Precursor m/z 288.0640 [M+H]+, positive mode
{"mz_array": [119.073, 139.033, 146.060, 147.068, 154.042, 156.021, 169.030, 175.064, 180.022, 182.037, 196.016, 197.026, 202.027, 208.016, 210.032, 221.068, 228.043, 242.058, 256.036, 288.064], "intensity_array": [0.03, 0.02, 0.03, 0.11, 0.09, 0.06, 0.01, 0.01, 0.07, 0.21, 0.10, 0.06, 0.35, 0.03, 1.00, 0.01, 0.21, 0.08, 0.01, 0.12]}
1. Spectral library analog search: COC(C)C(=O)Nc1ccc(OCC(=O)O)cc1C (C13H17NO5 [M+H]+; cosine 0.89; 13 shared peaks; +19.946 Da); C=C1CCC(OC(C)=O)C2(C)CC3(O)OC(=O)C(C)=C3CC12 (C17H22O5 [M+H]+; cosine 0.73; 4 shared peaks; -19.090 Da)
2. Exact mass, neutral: 287.0561
3. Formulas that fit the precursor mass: C12H14ClNO5 (+2.3 ppm), C10H13N3O5S (-3.0 ppm), C10H16ClF2NO2S (+3.1 ppm), C18H9NO3 (-5.3 ppm), C13H15ClFNOS (+7.1 ppm); 45 CHNOPSFCl formulas within 10 ppm
4. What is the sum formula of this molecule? C12H14ClNO5
5. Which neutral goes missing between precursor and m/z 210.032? C2H6O3
6. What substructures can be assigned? carboxylic acid; amide; methoxy; benzene ring; aryl chloride
7. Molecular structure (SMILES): COC(C)C(=O)Nc1ccc(OCC(=O)O)c(Cl)c1
8. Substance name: 2-[2-chloro-4-(2-methoxypropanamido)phenoxy]acetic acid
9. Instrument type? Bruker timsTOF Pro 2
10. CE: 20 eV
11. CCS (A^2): 167.7
